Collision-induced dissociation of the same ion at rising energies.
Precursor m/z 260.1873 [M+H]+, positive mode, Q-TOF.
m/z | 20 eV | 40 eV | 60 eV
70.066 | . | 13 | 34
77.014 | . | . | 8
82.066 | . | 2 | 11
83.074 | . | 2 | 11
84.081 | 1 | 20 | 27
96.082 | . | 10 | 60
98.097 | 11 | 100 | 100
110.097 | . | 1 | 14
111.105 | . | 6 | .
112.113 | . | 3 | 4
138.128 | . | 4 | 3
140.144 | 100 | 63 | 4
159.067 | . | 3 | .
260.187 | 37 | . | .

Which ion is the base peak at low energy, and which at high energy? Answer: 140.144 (C9H18N+) and 98.097 (C6H12N+), respectively.
Suggest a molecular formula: C14H21N5
Connectivity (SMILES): CCCCN1CCC(Nc2cnc(C#N)cn2)CC1
